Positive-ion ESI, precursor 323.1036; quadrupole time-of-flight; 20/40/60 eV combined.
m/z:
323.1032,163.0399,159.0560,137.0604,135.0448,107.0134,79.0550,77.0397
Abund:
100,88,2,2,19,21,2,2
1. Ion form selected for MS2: [M+H]+
2. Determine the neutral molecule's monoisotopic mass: 322.0954
3. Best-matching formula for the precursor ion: C18H15N2O4+
4. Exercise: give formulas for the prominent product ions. 163.0399 C9H7O3+; 135.0448 C8H7O2+; 107.0134 C6H3O2+
5. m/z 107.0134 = C6H3O2+
6. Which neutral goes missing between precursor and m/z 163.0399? C9H8N2O
7. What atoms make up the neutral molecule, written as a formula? C18H14N2O4
8. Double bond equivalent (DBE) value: 13
9. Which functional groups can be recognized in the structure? amide; benzene ring
10. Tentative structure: O=C(Nc1ccc(-c2cnco2)cc1)c1ccc2c(c1)OCCO2
